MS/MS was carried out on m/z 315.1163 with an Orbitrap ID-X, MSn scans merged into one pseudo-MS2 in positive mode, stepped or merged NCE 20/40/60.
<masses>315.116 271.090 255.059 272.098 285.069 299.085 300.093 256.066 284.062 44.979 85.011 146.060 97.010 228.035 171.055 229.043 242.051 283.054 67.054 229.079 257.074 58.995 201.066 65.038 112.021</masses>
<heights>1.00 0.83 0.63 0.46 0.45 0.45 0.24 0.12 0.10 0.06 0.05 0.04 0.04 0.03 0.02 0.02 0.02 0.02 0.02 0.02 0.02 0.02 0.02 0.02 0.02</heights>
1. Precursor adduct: [M+H]+
2. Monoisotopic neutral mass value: 314.1089
3. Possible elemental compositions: C17H18N2O2S (+0.4 ppm), C17H15F5 (-1.2 ppm), C13H21ClF2O4 (-2.0 ppm), C12H18F4N2OS (+4.5 ppm); 26 CHNOPSFCl formulas within 5 ppm
4. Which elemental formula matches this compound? C17H18N2O2S
5. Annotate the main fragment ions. 300.093 C16H16N2O2S+; 299.085 C16H15N2O2S+; 285.069 C15H13N2O2S+; 284.062 C15H12N2O2S+; 272.098 C15H16N2OS+; 271.090 C15H15N2OS+; 256.066 C14H12N2OS+; 255.059 C14H11N2OS+
6. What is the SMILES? C(NC(=O)c1cc(C)cs1)C(O)c1cn(C)c2ccccc12
